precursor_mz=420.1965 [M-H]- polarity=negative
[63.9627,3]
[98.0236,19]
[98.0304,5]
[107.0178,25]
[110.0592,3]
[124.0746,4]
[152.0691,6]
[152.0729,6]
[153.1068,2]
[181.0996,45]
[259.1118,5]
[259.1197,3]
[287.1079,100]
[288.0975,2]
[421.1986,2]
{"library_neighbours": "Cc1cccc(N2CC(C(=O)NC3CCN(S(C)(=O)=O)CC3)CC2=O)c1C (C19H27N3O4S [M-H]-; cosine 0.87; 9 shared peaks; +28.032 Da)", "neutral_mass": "421.2035", "formula": "C21H31N3O4S", "precursor_ion": "C21H30N3O4S-", "fragments": "181.0996 C9H13N2O2-, 107.0178 C3H7O2S-, 98.0236 C4H4NO2-", "smiles": "CCCS(=O)(=O)N1CCC(NC(=O)C2CC(=O)N(c3ccccc3CC)C2)CC1", "name": "1-(2-ethylphenyl)-5-oxo-N-[1-(propane-1-sulfonyl)piperidin-4-yl]pyrrolidine-3-carboxamide", "instrument": "Bruker timsTOF Pro 2", "collision_energy": "40 eV", "ccs": "202.6"}
